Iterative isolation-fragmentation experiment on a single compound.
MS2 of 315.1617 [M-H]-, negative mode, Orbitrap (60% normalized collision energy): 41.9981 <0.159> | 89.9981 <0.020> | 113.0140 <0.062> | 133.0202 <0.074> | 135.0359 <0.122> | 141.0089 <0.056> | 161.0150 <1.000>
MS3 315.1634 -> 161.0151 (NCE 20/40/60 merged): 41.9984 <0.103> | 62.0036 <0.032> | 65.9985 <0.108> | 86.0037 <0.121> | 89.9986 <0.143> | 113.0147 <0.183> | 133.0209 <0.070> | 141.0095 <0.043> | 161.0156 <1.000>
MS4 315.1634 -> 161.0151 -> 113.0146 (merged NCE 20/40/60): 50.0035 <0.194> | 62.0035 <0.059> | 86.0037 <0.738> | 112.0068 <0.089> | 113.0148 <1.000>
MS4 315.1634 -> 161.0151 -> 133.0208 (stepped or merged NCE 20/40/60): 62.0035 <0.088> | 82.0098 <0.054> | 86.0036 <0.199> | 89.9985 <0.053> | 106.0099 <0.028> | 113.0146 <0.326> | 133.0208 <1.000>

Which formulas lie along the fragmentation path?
C17H20FN4O- -(C9H18N2)-> C8H2FN2O- -(CHFO)-> C7HN2-
C17H20FN4O- -(C9H18N2)-> C8H2FN2O- -(CO)-> C7H2FN2-
{"formula": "C17H21FN4O", "smiles": "N#Cc1cc(NC(=O)N2CCC(CN3CCCC3)C2)ccc1F"}
